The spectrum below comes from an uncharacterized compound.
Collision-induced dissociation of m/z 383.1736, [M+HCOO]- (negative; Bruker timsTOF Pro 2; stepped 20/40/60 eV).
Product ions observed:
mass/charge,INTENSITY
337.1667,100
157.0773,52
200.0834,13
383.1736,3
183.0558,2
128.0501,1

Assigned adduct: [M+HCOO]-. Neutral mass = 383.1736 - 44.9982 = 338.1754 Da.
Accurate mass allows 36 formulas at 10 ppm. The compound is C19H22N4O2 (+3.3 ppm, 11 rings plus double bonds).
Fragments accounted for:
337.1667 C19H21N4O2-, loss of formic acid from the adduct (CH2O2)
200.0834 C11H10N3O-, loss of C9H13NO3
157.0773 C10H9N2-, loss of C10H14N2O4
Pieces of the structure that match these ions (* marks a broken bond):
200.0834 *NC(=O)NCc1ccc2ncccc2c1
157.0773 *NCc1ccc2ncccc2c1
The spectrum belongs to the C19H22N4O2 compound CCC(NC(=O)NCc1ccc2ncccc2c1)c1c(C)noc1C.
